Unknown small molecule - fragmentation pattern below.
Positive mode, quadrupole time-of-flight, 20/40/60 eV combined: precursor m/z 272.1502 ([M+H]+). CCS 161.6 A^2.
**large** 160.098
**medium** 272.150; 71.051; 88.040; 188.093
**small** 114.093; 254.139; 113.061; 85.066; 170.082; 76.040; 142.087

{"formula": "C13H21NO5", "smiles": "O=C(O)CN(C(=O)CC1CCCO1)C1CCOCC1"}
